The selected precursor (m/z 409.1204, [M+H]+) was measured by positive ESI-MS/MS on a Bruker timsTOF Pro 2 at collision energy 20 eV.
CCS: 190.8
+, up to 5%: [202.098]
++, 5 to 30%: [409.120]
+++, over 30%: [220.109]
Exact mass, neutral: 408.1120
Possible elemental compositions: C17H21ClN6O2S (-1.0 ppm), C19H22Cl2N4O2 (+2.8 ppm), C13H22FN6O4PS (-3.3 ppm), C14H22ClFN6O3S (-3.8 ppm); 216 CHNOPSFCl formulas within 10 ppm
Anyone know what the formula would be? C19H22Cl2N4O2
Q: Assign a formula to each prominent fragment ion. 220.109 C11H14N3O2+
Count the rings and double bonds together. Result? 10
Anyone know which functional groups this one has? amide; benzene ring; pyrazole; aryl chloride
Best-matching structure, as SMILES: CC(=O)NCC1CCn2ncc(C(=O)NCCc3ccc(Cl)cc3Cl)c2C1
Q: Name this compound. N-[2-(2,4-dichlorophenyl)ethyl]-5-(acetamidomethyl)-4H,5H,6H,7H-pyrazolo[1,5-a]pyridine-3-carboxamide
